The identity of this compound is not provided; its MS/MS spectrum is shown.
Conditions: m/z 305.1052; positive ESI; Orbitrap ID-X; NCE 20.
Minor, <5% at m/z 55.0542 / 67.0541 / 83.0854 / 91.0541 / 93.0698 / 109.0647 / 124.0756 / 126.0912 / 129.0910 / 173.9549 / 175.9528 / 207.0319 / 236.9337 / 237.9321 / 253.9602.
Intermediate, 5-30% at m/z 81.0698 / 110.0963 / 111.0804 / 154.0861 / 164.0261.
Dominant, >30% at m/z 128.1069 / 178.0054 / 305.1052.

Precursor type [M+H]+; M(neutral) = 305.1052 - 1.0073 = 304.0979 Da.
Taking C16H17ClN2O2 from the 23 candidates at 5 ppm (+0.2 ppm error, RDBE 9).
Assign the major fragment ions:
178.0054 C9H5ClNO+, loss of C7H13NO
154.0861 C8H12NO2+, loss of C8H6ClN
128.1069 C7H14NO+, loss of C9H4ClNO
124.0756 C7H10NO+, loss of C9H8ClNO
111.0804 C7H11O+, loss of C9H7ClN2O
110.0963 C7H12N+, loss of C9H6ClNO2
93.0698 C7H9+, loss of C9H9ClN2O2
81.0698 C6H9+, loss of C10H9ClN2O2
Observed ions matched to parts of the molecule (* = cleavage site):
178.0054 *C(=O)c1cc2ccc(Cl)cc2[nH]1
154.0861 *C(=O)N1CC(C2CCOC2)C1
128.1069 *N1CC(C2CCOC2)C1
124.0756 *N1CC(C2CCOC2)C1
Candidate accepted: O=C(c1cc2ccc(Cl)cc2[nH]1)N1CC(C2CCOC2)C1, C16H17ClN2O2.
